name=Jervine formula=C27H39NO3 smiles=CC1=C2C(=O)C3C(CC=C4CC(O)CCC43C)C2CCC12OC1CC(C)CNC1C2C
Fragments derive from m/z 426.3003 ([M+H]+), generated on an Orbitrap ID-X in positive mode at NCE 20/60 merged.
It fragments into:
S >30%	426.3005, 114.0911, 67.0540, 109.1010, 84.0805
M 5-30%	81.0696, 85.0645, 145.1010, 121.1010, 149.0959, 105.0696, 107.0853, 93.0696, 96.0805, 157.1012, 79.0539, 119.0852, 55.0541, 133.1010, 70.0649
